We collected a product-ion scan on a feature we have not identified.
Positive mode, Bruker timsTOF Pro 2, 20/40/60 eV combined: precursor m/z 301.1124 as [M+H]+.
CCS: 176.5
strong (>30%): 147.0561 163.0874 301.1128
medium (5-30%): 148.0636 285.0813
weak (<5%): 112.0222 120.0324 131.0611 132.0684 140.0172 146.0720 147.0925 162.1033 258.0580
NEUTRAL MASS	300.1045
PRECURSOR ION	C15H17N4OS+
FORMULA	C15H16N4OS
GROUPS	pyridine; thiazole
SMILES	Cc1nc(C)c(-c2nc(-c3ccc(C(C)C)nc3)no2)s1
